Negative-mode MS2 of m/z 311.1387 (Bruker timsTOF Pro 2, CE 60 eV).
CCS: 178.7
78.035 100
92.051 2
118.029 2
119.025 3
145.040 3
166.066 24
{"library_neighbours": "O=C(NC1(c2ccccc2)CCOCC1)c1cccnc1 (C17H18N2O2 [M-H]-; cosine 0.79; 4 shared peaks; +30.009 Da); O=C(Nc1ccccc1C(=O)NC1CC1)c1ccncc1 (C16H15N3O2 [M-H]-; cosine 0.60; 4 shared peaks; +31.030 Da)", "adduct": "[M-H]-", "candidate_formulas": "C11H25FN4OS2 (+1.9 ppm), C12H25ClN2O5 (+2.5 ppm), C18H20N2O3 (-4.5 ppm), C14H24N4S2 (+5.6 ppm), C15H21FN2O4 (-8.2 ppm); 36 CHNOPSFCl formulas within 10 ppm", "formula": "C18H20N2O3", "fragments": "145.040 C8H5N2O-, 119.025 C6H3N2O-, 78.035 C5H4N-", "smiles": "CCC(Cc1ccccc1)N(C)C(=O)c1ccnc(C(=O)O)c1"}
